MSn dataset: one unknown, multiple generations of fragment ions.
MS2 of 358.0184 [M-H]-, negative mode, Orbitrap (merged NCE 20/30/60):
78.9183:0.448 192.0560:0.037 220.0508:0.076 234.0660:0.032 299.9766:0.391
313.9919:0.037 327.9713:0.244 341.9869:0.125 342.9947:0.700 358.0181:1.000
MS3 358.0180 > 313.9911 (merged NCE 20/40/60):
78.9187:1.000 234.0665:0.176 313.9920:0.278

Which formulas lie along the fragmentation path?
C16H13BrN3O2- -(C2H4O)-> C14H9BrN3O-
Question: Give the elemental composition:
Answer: C16H14BrN3O2
Question: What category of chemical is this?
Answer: Diazanaphthalenes / Benzodiazines
Question: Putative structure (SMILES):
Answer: COc1cc2ncnc(Nc3cccc(Br)c3)c2cc1OC
